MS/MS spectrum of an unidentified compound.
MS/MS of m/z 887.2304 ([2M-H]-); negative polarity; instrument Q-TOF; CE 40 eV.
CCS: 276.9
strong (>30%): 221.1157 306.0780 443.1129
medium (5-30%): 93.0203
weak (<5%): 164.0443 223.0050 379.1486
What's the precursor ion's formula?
C34H37F6N12O6S2-
Peak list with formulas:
221.1157 C9H13N6O-
Assigned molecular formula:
C17H19F3N6O3S
Total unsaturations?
10
Putative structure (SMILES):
C(c1cccc(C(F)(F)F)c1)S(=O)(=O)NC(CC(C)C)c1nc(-c2nnc[nH]2)no1
